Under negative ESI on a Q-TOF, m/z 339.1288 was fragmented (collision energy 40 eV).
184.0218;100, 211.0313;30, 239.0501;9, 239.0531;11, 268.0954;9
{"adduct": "[M-H]-", "formula": "C18H20N4OS", "precursor_ion": "C18H19N4OS-", "groups": "amide; benzene ring; thiophene; pyrimidine", "smiles": "CCNC(=O)CN(CC)c1ncnc2sc(-c3ccccc3)cc12", "name": "N-ethyl-2-[ethyl({6-phenylthieno[2,3-d]pyrimidin-4-yl})amino]acetamide"}
